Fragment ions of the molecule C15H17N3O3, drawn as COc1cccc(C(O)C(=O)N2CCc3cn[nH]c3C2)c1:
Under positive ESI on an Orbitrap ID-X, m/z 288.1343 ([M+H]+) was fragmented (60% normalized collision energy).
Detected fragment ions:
Strong, > 30 %: [121.0653,122.0718]
Medium, 5–30 %: [80.0497,91.0545,95.0607,105.0451,133.0528,148.0764]
